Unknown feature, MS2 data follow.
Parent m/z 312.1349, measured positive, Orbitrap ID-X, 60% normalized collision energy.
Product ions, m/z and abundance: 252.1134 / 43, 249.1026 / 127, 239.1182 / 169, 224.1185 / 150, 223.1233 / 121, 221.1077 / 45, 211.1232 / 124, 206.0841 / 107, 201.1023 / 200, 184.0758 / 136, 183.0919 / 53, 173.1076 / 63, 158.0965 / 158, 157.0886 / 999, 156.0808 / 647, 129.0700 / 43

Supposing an [M+H]+ ion, M works out to 312.1349 - 1.0073 = 311.1276 Da.
Entry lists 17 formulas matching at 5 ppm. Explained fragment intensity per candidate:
C9H19ClFN7O2 +1.1 ppm, 81%
C8H19FN7O3P +1.7 ppm, 100%
C17H17N3O3 +2.0 ppm, 100%
Rather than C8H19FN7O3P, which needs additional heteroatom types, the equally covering C17H17N3O3 is selected (+2.0 ppm, RDBE 11).
Candidate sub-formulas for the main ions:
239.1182 C15H15N2O+, loss of C2H3NO2
201.1023 C12H13N2O+, loss of C5H5NO2
158.0965 C11H12N+, loss of C6H6N2O3
157.0886 C11H11N+, loss of C6H7N2O3
156.0808 C11H10N+, loss of C6H8N2O3
The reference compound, Cc1ccc2nc(C)cc(C(=O)NC3CCC(=O)NC3=O)c2c1, has the formula C17H17N3O3.
